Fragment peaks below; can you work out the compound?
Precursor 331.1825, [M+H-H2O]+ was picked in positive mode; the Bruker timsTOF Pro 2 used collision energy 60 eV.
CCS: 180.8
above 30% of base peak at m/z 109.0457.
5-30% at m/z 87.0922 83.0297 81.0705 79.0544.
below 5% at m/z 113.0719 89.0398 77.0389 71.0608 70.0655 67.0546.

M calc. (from [M+H-H2O]+): 331.1825 + 17.0033 = 348.1858 Da
41 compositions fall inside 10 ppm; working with C19H25FN2O3 (+2.5 ppm; RDBE 8).
Working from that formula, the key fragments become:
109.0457 C7H6F+, loss of C12H18N2O2; fluorobenzyl
87.0922 C4H11N2+, loss of C15H13FO2
81.0705 C6H9+, loss of C13H15FN2O2
79.0544 C6H7+, loss of C13H17FN2O2
Identified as C1CCC(O)(CC(=O)N2CCN(C(=O)Cc3ccc(F)cc3)CC2)C1 (molecular formula C19H25FN2O3).
